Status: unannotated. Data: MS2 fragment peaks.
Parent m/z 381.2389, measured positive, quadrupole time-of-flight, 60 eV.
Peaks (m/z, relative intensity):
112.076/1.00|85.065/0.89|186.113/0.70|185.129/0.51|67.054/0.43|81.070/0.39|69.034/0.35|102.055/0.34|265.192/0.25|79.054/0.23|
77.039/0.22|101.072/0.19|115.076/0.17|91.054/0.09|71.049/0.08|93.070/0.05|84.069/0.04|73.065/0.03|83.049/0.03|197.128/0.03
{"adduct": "[M+H]+", "formula": "C20H32N2O5", "smiles": "O=C(COCC1CCCO1)N1CCN(C(=O)C2CC2)C2(CCOCC2)CC1"}
